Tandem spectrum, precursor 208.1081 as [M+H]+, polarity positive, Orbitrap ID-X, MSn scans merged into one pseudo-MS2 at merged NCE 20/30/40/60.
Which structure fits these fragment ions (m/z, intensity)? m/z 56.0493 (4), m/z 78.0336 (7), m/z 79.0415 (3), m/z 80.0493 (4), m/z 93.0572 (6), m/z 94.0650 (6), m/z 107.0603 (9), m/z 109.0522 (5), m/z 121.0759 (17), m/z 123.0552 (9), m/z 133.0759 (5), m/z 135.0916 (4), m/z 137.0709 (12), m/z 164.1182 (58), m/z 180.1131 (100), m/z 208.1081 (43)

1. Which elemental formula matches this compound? C10H13N3O2
2. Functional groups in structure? carboxylic acid; secondary amine; pyridine; piperazine
3. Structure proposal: O=C(O)c1cc(N2CCNCC2)ccn1
4. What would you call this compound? 4-(piperazin-1-yl)pyridine-2-carboxylic acid
